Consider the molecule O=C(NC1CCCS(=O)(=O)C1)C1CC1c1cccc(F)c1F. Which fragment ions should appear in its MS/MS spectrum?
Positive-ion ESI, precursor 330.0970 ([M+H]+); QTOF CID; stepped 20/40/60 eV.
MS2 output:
127.0358:21 133.0453:38 143.0296:9 150.0591:5 151.0355:9 153.0516:29 161.0402:5 163.0358:46 180.0385:3 181.0467:100 191.0419:5 330.0967:10
